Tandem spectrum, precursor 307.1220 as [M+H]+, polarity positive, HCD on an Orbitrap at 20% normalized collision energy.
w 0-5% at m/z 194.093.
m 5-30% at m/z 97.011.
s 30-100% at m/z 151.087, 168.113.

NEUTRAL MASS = 306.1150
PRECURSOR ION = C14H19N4O2S+
FRAGMENTS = 194.093 C9H12N3O2+, 168.113 C8H14N3O+, 151.087 C8H11N2O+, 97.011 C5H5S+
FORMULA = C14H18N4O2S
RDBE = 8
GROUPS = urea; thiophene; pyrazole
SMILES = Cn1nc(CNC(=O)NCc2cccs2)c2c1CCOC2
